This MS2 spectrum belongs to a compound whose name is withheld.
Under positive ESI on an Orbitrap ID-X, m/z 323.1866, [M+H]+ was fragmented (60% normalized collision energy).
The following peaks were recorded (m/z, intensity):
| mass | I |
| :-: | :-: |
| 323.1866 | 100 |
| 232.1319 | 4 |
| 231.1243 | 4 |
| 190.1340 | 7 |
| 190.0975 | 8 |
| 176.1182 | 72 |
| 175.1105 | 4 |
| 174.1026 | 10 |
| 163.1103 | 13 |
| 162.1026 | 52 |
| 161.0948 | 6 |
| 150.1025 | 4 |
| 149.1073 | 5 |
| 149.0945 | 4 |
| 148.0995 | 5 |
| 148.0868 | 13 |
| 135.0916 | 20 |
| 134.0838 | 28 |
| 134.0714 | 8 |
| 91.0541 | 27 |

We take [M+H]+, so the intact neutral weighs 323.1866 - 1.0073 = 322.1793 Da.
Only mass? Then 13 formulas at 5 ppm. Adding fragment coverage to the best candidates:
C19H22N4O -0.1 ppm, 100%
C9H20F2N10O +1.1 ppm, 75%
C16H23FN4O2 -3.7 ppm, 100%
C12H19FN10 +4.7 ppm, 95%
Coverage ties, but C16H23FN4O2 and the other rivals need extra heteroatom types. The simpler C19H22N4O is right (-0.1 ppm; RDBE 11).
Taking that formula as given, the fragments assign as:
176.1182 C10H14N3+, loss of C9H9NO
162.1026 C9H12N3+, loss of C10H11NO
135.0916 C8H11N2+, loss of C11H12N2O
134.0838 C8H10N2+, loss of C11H13N2O
91.0541 C7H7+, loss of C12H16N4O; benzyl/tropylium
Note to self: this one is C1CCc2c(ncnc2N2CCN(Cc3ccccc3)C(=O)C2)C1, C19H22N4O.
